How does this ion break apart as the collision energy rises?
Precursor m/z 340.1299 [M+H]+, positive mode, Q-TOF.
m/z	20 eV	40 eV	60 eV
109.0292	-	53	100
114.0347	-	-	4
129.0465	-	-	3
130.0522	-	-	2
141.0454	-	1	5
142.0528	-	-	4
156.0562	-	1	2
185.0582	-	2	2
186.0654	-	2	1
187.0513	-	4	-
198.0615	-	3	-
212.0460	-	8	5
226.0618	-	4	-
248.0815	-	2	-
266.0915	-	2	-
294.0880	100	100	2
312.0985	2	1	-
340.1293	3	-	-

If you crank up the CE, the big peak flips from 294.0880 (C16H12N3O3+) to 109.0292 (C6H5O2+).
{"fragments": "294.0880 C16H12N3O3+, 109.0292 C6H5O2+", "formula": "C18H17N3O4", "smiles": "CCOC(=O)c1ccn(-c2cccc(NC(=O)c3ccoc3C)c2)n1"}
